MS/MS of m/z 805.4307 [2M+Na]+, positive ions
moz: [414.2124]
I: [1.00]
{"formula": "C19H29N5O4", "instrument": "Bruker timsTOF Pro 2", "collision_energy": "60 eV", "ccs": "284.8"}
